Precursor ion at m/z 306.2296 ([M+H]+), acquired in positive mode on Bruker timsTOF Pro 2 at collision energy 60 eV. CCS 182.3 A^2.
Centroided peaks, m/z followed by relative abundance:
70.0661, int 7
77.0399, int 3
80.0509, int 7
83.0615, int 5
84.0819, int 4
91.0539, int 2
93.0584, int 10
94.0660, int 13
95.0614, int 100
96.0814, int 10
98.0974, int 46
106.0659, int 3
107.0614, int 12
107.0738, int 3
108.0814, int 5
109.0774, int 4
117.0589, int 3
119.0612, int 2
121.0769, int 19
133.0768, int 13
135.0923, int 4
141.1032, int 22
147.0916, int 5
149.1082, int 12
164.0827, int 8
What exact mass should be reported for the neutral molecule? 305.2216
Formula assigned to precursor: C16H28N5O+
What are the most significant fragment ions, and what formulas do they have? 141.1032 C7H13N2O+; 98.0974 C6H12N+; 95.0614 C5H7N2+
Which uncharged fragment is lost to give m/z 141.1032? C9H15N3
Provide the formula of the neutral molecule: C16H27N5O
Detected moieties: tertiary amine; urea; piperidine; pyrazole
Identify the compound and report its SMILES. Cc1n[nH]cc1C1CCN(C(=O)NC2CCN(C)CC2)CC1
Which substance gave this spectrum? 4-(3-methyl-1H-pyrazol-4-yl)-N-(1-methylpiperidin-4-yl)piperidine-1-carboxamide
